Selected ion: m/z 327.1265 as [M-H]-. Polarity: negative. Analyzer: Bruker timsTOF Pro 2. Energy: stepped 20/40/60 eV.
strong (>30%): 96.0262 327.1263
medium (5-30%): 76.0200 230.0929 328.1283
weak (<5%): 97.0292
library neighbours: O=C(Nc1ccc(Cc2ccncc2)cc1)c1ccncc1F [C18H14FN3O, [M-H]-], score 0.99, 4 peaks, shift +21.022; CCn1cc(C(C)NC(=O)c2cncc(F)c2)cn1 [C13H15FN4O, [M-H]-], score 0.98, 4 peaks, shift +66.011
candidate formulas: C11H25ClN4O3S (+0.6 ppm), C17H17FN4O2 (+0.7 ppm), C10H14F2N10O (+5.4 ppm), C13H25FO6S (-5.5 ppm); 50 CHNOPSFCl formulas within 10 ppm
formula: C17H17FN4O2
fragments: 230.0929 C12H12N3O2-, 96.0262 C5H3FN-
smiles: CN1C(=O)CC(CNC(=O)c2ccncc2F)C1c1ccncc1
